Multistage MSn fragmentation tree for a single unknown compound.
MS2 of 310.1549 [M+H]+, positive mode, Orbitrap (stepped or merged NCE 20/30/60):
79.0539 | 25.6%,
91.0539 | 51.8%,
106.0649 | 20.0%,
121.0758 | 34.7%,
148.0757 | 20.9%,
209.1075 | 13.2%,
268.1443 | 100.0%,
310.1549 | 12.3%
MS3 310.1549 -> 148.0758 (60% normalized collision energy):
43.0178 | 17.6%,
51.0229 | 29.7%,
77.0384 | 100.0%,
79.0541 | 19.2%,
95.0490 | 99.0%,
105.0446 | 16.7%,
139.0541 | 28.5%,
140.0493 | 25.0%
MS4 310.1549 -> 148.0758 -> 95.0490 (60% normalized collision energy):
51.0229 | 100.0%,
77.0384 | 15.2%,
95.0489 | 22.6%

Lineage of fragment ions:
C18H20N3O2+ -(C9H10N2O)-> C9H10NO+ -(C3H3N)-> C6H7O+
Q: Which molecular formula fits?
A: C18H19N3O2
Q: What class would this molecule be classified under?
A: Azobenzenes
Q: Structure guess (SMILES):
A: CC(=O)N(C(C)=O)c1ccc(N=Nc2ccccc2C)cc1C
Q: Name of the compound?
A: Diacetazotol
